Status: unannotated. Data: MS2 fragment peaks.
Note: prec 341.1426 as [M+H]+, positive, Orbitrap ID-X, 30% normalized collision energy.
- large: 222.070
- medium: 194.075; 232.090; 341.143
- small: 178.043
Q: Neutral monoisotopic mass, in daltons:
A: 340.1358
Q: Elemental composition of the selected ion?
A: C18H21N4OS+
Q: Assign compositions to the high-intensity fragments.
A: 222.070 C10H12N3OS+, 194.075 C9H12N3S+
Q: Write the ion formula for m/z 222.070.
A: C10H12N3OS+
Q: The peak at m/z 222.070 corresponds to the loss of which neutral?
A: C8H9N
Q: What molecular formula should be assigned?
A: C18H20N4OS
Q: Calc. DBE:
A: 11
Q: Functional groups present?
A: amide; thioether; benzene ring; pyrrolidine; pyrimidine
Q: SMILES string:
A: O=C(CSc1cc(N2CCCC2)ncn1)N1CCc2ccccc21
